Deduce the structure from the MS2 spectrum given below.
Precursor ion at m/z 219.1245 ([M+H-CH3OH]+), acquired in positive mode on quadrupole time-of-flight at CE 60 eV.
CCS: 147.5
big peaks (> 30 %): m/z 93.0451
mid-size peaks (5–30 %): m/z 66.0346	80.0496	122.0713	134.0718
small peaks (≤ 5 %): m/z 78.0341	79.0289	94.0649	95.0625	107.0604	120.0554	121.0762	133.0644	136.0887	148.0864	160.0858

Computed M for [M+H-CH3OH]+: 219.1245 + 31.0189 = 250.1434
We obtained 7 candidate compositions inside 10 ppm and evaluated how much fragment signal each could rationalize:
C12H18N4O2 +1.8 ppm, 98%
C9H19FN4O3 -2.7 ppm, 20%
C10H23N2O3P -4.8 ppm, 35%
C11H23ClN2O2 -5.5 ppm, 16%
Flag: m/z 148.0864 has no C10H23N2O3P-derived formula; C12H18N4O2 gives C8H10N3+.
Note: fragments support C12H18N4O2 best. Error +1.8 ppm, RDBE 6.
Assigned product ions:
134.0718 C7H8N3+, loss of C4H7NO
122.0713 C6H8N3+, loss of C5H7NO
120.0554 C6H6N3+, loss of C5H9NO
93.0451 C5H5N2+, loss of C6H10N2O
80.0496 C5H6N+, loss of C6H9N3O
78.0341 C5H4N+, loss of C6H11N3O
66.0346 C4H4N+, loss of C7H11N3O
The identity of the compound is COCCN1CCN(c2nccc(C)n2)CC1=O, formula C12H18N4O2.
